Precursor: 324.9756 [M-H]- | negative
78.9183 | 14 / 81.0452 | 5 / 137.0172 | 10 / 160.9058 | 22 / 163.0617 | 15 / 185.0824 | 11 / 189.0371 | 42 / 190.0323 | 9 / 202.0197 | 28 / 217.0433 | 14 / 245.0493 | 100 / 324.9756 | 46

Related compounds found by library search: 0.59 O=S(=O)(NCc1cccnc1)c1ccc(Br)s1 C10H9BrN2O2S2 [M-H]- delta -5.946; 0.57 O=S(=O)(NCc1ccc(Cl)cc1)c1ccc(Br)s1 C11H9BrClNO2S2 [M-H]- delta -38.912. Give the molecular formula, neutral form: C11H11BrN4OS. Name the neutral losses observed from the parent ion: BrH (hydrogen bromide) to 245.0493. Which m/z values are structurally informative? 78.9183 = bromide. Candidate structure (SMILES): CC(=NNC(=O)c1cc(C)[nH]n1)c1ccc(Br)s1. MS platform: Orbitrap ID-X. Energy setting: NCE 20.
